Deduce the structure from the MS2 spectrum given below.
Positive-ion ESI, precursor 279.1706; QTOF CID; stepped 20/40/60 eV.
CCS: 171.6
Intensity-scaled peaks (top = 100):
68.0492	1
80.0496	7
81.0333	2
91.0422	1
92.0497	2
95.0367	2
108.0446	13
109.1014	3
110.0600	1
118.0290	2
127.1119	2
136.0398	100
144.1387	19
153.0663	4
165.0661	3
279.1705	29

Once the [M+H]+ adduct is accounted for, M = 279.1706 - 1.0073 = 278.1633 Da.
Against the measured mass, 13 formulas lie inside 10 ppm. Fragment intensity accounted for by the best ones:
C15H22N2O3 +1.0 ppm, 99%
C10H23ClN6O +4.1 ppm, 77%
C9H23N6O2P +4.7 ppm, 23%
Looks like C15H22N2O3 is the answer: fragments fit, +1.0 ppm, RDBE 6.
Candidate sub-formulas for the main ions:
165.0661 C8H9N2O2+, loss of C7H14O
153.0663 C7H9N2O2+, loss of C8H14O
144.1387 C8H18NO+, loss of C7H5NO2
136.0398 C7H6NO2+, loss of C8H17NO
108.0446 C6H6NO+, loss of C9H17NO2
80.0496 C5H6N+, loss of C10H17NO3
All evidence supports C15H22N2O3 with the connectivity Cc1cc(=O)[nH]cc1C(=O)NCC1CCOC1C(C)C.
